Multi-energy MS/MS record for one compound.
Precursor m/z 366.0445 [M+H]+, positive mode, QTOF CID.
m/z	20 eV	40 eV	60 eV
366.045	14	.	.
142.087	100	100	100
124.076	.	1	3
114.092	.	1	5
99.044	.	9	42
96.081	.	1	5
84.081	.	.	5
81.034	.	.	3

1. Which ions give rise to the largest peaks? 142.087 C7H12NO2+; 99.044 C5H7O2+
2. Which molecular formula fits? C15H16BrN3O3
3. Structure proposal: C1CCC(C(=O)O)CN1Cc1nc(-c2cccc(Br)c2)no1
4. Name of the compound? 1-{[3-(3-bromophenyl)-1,2,4-oxadiazol-5-yl]methyl}piperidine-3-carboxylic acid
